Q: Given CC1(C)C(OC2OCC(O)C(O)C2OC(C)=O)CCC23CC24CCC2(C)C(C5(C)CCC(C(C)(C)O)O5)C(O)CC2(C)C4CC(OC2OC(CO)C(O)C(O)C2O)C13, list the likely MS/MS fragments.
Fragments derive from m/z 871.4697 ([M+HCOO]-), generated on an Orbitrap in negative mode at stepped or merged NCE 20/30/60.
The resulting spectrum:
59.0134:62[C2H3O2-] 71.0134:10[C3H3O2-] 89.0240:23[C3H5O3-] 101.0241:12[C4H5O3-] 113.0241:11[C5H5O3-] 119.0347:16[C4H7O4-] 161.0451:11[C6H9O5-] 179.0554:10[C6H11O6-] 765.4398:6[C41H65O13-] 825.4622:19[C43H69O15-] 871.4678:100
